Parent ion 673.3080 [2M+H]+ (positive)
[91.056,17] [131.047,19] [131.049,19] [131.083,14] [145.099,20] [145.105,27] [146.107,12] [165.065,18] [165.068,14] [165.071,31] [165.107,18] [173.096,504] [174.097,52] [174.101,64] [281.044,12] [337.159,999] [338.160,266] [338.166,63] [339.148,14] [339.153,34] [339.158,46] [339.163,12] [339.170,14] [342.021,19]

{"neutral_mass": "336.1508", "formula": "C17H24N2O3S", "name": "N-{1-[1-(2-phenylethyl)cyclopropanecarbonyl]pyrrolidin-3-yl}methanesulfonamide", "smiles": "c1cccc(CCC2(C(=O)N3CCC(NS(C)(=O)=O)C3)CC2)c1", "instrument": "Bruker timsTOF Pro 2", "collision_energy": "40 eV", "ccs": "237.5"}
